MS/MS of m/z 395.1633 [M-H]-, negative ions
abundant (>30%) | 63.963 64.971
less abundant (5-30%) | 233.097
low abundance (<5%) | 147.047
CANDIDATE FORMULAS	C19H28N2O5S (-3.3 ppm), C10H24F4N8O2S (+6.7 ppm), C20H30ClN2O2P (-7.0 ppm); 112 CHNOPSFCl formulas within 10 ppm
FORMULA	C19H28N2O5S
PRECURSOR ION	C19H27N2O5S-
FRAGMENTS	64.971 HO2S-; 63.963 O2S-
SMILES	c1(C(=O)O)ccc(C(C)C)c(S(=O)(=O)N2CCN(CC3CCOC3)CC2)c1
INSTRUMENT	Bruker timsTOF Pro 2
COLLISION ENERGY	60 eV
CCS	197.4
